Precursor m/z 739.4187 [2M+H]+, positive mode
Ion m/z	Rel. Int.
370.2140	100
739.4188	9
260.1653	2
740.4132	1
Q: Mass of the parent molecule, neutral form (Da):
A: 369.2052
Q: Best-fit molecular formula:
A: C21H27N3O3
Q: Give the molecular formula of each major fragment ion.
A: 370.2140 C21H28N3O3+
Q: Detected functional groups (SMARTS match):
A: amide, pyridine, pyrrolidine
Q: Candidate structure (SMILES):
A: O=C(Nc1cnccc1O)C1CCCN1C(=O)C12CC3CC(CC(C3)C1)C2
Q: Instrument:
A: Bruker timsTOF Pro 2
Q: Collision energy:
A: 20 eV
Q: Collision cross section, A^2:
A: 273.8
